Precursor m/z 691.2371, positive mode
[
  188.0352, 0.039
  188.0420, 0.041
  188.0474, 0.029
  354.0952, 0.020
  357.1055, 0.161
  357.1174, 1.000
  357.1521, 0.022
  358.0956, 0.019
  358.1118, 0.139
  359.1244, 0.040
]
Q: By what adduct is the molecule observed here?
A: [2M+Na]+
Q: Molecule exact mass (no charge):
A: 334.1241
Q: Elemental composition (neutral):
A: C16H16F2N4O2
Q: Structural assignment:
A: COCc1cc(NC(=O)N2CCc3c(F)cc(F)cc3C2)ncn1
Q: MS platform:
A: Bruker timsTOF Pro 2
Q: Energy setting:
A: 40 eV
Q: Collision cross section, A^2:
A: 263.5
